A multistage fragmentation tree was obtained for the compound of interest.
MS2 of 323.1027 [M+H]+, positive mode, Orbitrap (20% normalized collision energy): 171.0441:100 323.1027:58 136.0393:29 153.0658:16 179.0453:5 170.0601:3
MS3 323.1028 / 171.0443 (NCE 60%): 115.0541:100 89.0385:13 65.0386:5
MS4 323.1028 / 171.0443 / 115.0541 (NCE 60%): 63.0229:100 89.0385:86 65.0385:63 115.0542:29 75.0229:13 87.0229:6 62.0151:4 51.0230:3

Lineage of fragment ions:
C18H15N2O4+, minus C7H8N2O2 gives C11H7O2+, minus C2O2 gives C9H7+
formula: C18H14N2O4
class: Naphthalenecarboxylic acids and derivatives
name: Dynasore
smiles: O=C(NN=Cc1ccc(O)c(O)c1)c1cc2ccccc2cc1O
